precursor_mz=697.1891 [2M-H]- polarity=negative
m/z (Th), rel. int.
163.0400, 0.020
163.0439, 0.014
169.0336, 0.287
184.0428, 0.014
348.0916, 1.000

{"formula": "C17H19NO5S", "fragments": "348.0916 C17H18NO5S-, 169.0336 C8H9O2S-", "smiles": "CCc1ccccc1S(=O)(=O)NC(Cc1ccc(O)cc1)C(=O)O", "instrument": "Bruker timsTOF Pro 2", "collision_energy": "40 eV", "ccs": "247.1"}
